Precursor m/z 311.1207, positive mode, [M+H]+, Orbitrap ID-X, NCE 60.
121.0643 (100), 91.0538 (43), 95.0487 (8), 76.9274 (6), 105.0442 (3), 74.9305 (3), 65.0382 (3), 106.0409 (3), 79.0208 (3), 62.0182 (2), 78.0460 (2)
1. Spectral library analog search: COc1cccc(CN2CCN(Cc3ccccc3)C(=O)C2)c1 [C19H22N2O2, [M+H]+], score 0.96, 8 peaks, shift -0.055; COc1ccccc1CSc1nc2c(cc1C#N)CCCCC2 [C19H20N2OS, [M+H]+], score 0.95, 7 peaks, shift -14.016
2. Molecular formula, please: C18H18N2OS
3. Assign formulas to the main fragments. 121.0643 C8H9O+, 95.0487 C6H7O+, 91.0538 C7H7+
4. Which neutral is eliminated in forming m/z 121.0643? C10H10N2S
5. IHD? 11
6. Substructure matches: methoxy, nitrile, thioether, benzene ring, pyridine
7. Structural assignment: COc1cccc(CSc2nc3c(cc2C#N)CCCC3)c1
8. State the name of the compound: 2-[(3-methoxybenzyl)sulfanyl]-5,6,7,8-tetrahydro-3-quinolinecarbonitrile
